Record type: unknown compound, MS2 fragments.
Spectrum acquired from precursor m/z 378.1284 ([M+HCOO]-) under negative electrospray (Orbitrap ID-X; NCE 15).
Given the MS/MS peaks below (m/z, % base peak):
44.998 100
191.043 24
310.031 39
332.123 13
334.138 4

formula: C14H18F3N3O3
smiles: C1(CNC(=O)C(C)n2nc(C(F)(F)F)ccc2=O)CCOCC1
